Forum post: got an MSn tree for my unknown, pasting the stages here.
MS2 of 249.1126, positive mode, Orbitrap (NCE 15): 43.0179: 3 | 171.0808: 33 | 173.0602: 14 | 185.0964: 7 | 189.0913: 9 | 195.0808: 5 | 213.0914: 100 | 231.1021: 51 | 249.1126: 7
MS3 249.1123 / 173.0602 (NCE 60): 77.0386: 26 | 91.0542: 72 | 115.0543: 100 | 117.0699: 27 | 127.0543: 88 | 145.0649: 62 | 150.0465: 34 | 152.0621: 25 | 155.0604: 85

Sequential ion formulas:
C14H17O4+, minus C3H8O2 gives C11H9O2+
{"adduct": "[M+H]+", "formula": "C14H16O4", "name": "3-(4-Oxopentyl)-8-hydroxy-3,4-dihydro-1H-2-benzopyran-1-one", "smiles": "CC(=O)CCCC1Cc2cccc(O)c2C(=O)O1"}
